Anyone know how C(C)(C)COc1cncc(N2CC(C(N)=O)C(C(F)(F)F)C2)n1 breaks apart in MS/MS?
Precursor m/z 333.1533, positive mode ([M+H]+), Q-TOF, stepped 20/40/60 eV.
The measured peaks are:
above 30% of base peak: 277.0921	333.1541
5-30%: 138.0539	164.0666	204.0758	232.0705	260.0657
below 5%: 96.0569	166.0495	192.0582	205.0643	249.0973
